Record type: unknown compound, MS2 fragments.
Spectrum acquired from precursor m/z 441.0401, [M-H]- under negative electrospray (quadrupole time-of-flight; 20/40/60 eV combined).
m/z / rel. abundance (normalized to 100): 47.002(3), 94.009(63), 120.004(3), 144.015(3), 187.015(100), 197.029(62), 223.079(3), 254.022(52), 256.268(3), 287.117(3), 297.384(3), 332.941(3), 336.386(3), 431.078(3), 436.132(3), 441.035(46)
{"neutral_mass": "442.0478", "precursor_ion": "C18H13ClF3N4O2S-", "fragments": "187.015 C7H5F2N2S-", "formula": "C18H14ClF3N4O2S", "rdbe": "12", "groups": "amide, lactam, benzene ring, thiophene, pyrazole, aryl fluoride, aryl chloride", "smiles": "Cn1nc(C(F)F)c2cc(C(=O)NC3CCN(c4ccc(F)c(Cl)c4)C3=O)sc21"}
